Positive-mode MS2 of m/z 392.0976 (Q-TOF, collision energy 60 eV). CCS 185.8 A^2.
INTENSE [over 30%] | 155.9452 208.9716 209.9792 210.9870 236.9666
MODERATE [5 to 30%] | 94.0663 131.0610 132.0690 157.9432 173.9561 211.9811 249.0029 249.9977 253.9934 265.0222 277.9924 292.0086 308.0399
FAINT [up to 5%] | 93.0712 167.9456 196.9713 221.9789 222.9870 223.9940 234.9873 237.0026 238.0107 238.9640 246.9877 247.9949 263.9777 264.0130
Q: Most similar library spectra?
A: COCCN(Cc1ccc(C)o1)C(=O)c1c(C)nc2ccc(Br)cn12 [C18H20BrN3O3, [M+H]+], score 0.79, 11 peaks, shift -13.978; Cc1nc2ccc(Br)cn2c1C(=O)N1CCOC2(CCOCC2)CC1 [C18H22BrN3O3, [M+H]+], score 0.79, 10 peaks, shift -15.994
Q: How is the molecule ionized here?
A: [M+H]+
Q: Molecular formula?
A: C18H22BrN3O2
Q: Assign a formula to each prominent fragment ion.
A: 236.9666 C9H6BrN2O+, 210.9870 C8H8BrN2+, 209.9792 C8H7BrN2+, 208.9716 C8H6BrN2+, 132.0690 C8H8N2+
Q: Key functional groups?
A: amide, pyridine, imidazole, aryl bromide
Q: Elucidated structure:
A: Cc1nc2ccc(Br)cn2c1C(=O)NC1C2CCCOC2C1(C)C
